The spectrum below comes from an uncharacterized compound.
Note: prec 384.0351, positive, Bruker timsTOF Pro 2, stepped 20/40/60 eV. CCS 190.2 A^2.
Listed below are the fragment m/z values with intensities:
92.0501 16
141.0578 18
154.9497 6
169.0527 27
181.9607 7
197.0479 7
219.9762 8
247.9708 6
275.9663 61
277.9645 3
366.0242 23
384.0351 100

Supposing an [M+H]+ ion, M works out to 384.0351 - 1.0073 = 383.0278 Da.
Elemental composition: C18H14BrN3O2, +2.3 ppm, RDBE 13.
Identify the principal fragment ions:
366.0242 C18H13BrN3O+, loss of water (H2O)
275.9663 C12H7BrNO2+, loss of C6H8N2
219.9762 C10H7BrN+, loss of C8H8N2O2
197.0479 C12H7NO2+, loss of C6H8BrN2
169.0527 C11H7NO+, loss of C7H8BrN2O
141.0578 C10H7N+, loss of C8H8BrN2O2
92.0501 C6H6N+, loss of C12H9BrN2O2
Verdict: c1(Br)ccc(Oc2ccc(C(=O)Nc3cccc(C)n3)cn2)cc1 (formula C18H14BrN3O2).
